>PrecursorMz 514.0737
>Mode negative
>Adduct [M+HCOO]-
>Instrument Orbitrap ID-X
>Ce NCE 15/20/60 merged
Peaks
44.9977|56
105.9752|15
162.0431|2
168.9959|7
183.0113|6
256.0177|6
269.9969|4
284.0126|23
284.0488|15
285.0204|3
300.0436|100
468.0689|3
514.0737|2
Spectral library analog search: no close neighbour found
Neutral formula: C22H19N3O5S2
Precursor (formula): C23H20N3O7S2-
Class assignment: Organoheterocyclic compounds / Benzimidazoles
Which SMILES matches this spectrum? COc1cc2ncn(-c3cc(OCc4ccccc4S(C)(=O)=O)c(C#N)s3)c2cc1OC
